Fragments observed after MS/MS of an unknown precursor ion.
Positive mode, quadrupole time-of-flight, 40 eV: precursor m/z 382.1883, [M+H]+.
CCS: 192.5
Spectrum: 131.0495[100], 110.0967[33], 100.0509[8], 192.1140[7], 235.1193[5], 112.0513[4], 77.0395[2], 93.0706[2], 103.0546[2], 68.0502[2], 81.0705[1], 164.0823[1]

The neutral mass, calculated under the [M+H]+ assumption, is 382.1883 - 1.0073 = 381.1810 Da.
formula_candidates=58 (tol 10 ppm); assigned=C20H23N5O3; error=+2.5 ppm; rdbe=12
Product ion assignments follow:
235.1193 C11H15N4O2+, loss of C9H9NO
192.1140 C10H14N3O+, loss of C10H10N2O2
131.0495 C9H7O+, loss of C11H17N5O2
110.0967 C7H12N+, loss of C13H12N4O3
100.0509 C3H6N3O+, loss of C17H18N2O2
Putative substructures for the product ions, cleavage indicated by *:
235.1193 *C(=O)N1CCC(C2CC2)C1c1n[nH]c(=O)n1C
192.1140 *CCC(C1CC1)C(*)c1n[nH]c(=O)n1C
131.0495 *Cc1cc2ccccc2o1
110.0967 *C1C(C2CC2)CCN1*
The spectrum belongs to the C20H23N5O3 compound Cn1c(C2C(C3CC3)CCN2C(=O)NCc2cc3ccccc3o2)n[nH]c1=O.
Mirror-image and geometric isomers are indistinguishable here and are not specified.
